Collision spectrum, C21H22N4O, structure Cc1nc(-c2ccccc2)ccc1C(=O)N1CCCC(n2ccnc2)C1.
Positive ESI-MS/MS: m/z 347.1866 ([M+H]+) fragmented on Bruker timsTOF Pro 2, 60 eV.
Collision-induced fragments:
- +++, > 30 %: 168.0808	167.0732	141.0703
- ++, 5–30 %: 196.0764	153.0577	151.0545	140.0498	128.0626	115.0546
CCS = 192.6
